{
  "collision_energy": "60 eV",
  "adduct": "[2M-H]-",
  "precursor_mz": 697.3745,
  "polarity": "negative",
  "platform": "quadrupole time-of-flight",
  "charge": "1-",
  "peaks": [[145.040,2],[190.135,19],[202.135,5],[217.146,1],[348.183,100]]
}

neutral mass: 349.1903
formula: C20H23N5O
smiles: CC(C)c1n[nH]c(C2CN(C(=O)c3ccc(C#N)cc3)CC2C2CC2)n1
name: 4-[(3R,4R)-3-cyclopropyl-4-[3-(propan-2-yl)-1H-1,2,4-triazol-5-yl]pyrrolidine-1-carbonyl]benzonitrile
